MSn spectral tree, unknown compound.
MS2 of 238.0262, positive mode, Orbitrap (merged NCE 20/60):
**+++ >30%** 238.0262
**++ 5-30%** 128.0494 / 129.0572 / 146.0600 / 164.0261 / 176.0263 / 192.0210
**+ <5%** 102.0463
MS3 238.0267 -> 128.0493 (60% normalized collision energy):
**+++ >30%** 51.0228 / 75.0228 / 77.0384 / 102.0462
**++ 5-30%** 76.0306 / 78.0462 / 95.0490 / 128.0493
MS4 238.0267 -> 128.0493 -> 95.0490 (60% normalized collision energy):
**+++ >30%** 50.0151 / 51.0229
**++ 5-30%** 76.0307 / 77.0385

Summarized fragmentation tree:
C11H9ClNO3+ -(C2H3ClO3)-> C9H6N+
Q: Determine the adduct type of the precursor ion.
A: [M+H]+
Q: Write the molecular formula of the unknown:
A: C11H8ClNO3
Q: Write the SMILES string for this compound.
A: Cn1cc(C(=O)O)c(=O)c2cc(Cl)ccc21
